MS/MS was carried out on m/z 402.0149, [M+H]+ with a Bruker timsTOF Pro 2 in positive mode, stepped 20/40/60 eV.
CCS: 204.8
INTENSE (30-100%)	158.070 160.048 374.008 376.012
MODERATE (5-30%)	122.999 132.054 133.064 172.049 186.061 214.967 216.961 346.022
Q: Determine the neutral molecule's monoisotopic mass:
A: 401.0082
Q: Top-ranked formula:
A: C17H9Cl2N5O3
Q: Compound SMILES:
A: O=C(Nc1ccc(-n2ncnn2)cc1)c1cc(=O)c2cc(Cl)cc(Cl)c2o1
